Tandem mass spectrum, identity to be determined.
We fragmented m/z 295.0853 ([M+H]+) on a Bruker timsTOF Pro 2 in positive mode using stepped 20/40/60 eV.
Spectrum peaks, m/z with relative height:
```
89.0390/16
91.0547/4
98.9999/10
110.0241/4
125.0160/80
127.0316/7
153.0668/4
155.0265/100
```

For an [M+H]+ ion, the uncharged species has mass 295.0853 - 1.0073 = 294.0780 Da.
Taking C14H15ClN2O3 from the 50 candidates at 10 ppm (+3.1 ppm error, RDBE 8).
Main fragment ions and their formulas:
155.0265 C8H8ClO+, loss of C6H8N2O2
127.0316 C7H8Cl+, loss of C7H8N2O3
125.0160 C7H6Cl+, loss of C7H10N2O3; chlorobenzyl
98.9999 C5H4Cl+, loss of C9H12N2O3
89.0390 C7H5+, loss of C7H11ClN2O3
Product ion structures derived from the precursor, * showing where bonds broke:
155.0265 *Cc1cc(Cl)ccc1OC
127.0316 *Cc1cc(Cl)ccc1*
125.0160 *Cc1cc(Cl)ccc1*
The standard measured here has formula C14H15ClN2O3 and structure COc1ccc(Cl)cc1CN(C)C(=O)c1cc(C)no1.
